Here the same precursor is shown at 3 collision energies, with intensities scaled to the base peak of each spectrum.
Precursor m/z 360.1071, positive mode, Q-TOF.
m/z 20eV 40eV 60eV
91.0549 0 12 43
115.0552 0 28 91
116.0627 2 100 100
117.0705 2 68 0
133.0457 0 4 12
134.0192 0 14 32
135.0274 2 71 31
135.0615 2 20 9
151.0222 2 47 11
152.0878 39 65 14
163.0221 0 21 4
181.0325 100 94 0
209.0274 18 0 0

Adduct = [M+H]+
Fragments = 209.0274 C10H9O3S+, 152.0878 C9H11FN+, 135.0615 C9H8F+, 133.0457 C9H6F+
Formula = C19H18FNO3S
Smiles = O=C(NC1(c2ccccc2F)CC1)C1CCS(=O)(=O)c2ccccc21
Name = N-[1-(2-fluorophenyl)cyclopropyl]-1,1-dioxo-3,4-dihydro-2H-1lambda6-benzothiopyran-4-carboxamide
